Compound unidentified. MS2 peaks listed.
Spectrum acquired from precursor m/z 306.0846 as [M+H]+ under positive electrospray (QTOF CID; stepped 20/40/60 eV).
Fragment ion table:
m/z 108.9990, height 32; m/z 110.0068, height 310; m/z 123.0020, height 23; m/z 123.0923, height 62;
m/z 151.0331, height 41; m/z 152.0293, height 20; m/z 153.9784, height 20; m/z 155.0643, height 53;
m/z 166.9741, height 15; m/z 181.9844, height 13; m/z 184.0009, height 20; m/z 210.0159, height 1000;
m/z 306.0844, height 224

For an [M+H]+ ion, the uncharged species has mass 306.0846 - 1.0073 = 305.0773 Da.
Formula: C13H15N5S2, +1.4 ppm, RDBE 9 (one of 56 candidates at 10 ppm).
MS2 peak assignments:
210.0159 C8H8N3S2+, loss of C5H8N2
155.0643 C7H11N2S+, loss of C6H5N3S
123.0923 C7H11N2+, loss of C6H5N3S2
Final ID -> Cc1cc(C)n(CCSc2nnc(-c3cccs3)[nH]2)n1 | C13H15N5S2
